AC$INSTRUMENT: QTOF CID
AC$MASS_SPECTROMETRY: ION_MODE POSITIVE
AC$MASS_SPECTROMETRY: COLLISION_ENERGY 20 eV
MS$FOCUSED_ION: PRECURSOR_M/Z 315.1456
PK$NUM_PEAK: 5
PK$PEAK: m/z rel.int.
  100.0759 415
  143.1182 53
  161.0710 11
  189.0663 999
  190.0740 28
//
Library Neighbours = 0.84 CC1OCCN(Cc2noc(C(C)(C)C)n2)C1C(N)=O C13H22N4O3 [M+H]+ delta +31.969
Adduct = [M+H]+
Formula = C16H18N4O3
Precursor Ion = C16H19N4O3+
Smiles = CCn1c(=O)[nH]c2ccc(C(=O)N3CC(=O)N(C)C4CC43)cc21
